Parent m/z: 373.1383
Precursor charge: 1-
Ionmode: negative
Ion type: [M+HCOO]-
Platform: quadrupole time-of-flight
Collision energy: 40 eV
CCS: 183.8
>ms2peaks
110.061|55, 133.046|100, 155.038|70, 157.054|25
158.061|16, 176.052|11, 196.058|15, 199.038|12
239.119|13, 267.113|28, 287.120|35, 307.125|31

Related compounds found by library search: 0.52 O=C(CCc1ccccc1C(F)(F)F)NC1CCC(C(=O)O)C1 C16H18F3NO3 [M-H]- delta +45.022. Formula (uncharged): C16H19F3N2O2. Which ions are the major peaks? 287.120 C16H16FN2O2-; 133.046 C9H6F-; 110.061 C6H8NO-. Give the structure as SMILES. CC1NC(=O)CCC1NC(=O)CCc1ccccc1C(F)(F)F.
